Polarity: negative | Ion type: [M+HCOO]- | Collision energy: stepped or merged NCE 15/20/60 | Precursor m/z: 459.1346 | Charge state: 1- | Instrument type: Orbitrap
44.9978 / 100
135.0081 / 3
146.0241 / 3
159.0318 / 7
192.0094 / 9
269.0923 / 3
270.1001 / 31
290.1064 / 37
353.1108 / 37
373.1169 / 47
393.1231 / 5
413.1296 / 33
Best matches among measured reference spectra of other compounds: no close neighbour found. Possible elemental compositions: C21H15FN8O (+2.7 ppm), C17H20F6N2O3 (-3.4 ppm), C15H22F4N4O3S (+3.7 ppm), C17H28F2O5S2 (+4.3 ppm); 93 CHNOPSFCl formulas within 5 ppm. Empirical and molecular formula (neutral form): C17H20F6N2O3. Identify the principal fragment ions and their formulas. 413.1296 C17H19F6N2O3-, 393.1231 C17H18F5N2O3-, 373.1169 C17H17F4N2O3-, 353.1108 C17H16F3N2O3-. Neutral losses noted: CH2O2 (formic acid from the adduct) to 413.1296. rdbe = 6. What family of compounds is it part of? Benzoic acids and derivatives. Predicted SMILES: O=C(NCC1CCCCN1)c1cc(OCC(F)(F)F)ccc1OCC(F)(F)F. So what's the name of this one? flecainide.
